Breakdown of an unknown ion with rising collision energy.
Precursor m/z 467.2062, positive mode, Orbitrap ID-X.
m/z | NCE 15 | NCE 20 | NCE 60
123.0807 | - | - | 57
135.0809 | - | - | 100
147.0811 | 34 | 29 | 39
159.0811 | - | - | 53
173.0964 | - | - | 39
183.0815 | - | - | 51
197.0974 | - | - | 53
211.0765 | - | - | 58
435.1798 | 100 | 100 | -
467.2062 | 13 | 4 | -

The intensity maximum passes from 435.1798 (C26H27O6+) at low energy to 135.0809 (C9H11O+) at high energy.
adduct: [M+H]+
fragments: 435.1798 C26H27O6+, 211.0765 C14H11O2+, 197.0974 C14H13O+, 183.0815 C13H11O+, 173.0964 C12H13O+, 159.0811 C11H11O+, 147.0811 C10H11O+, 135.0809 C9H11O+
formula: C27H30O7
smiles: COC(=O)CC1C2(C)C3=C(C)C(c4ccoc4)CC3OC2C2OC(=O)C3(C)C=CC(=O)C1(C)C23
name: Nimbolide
main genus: Azadirachta
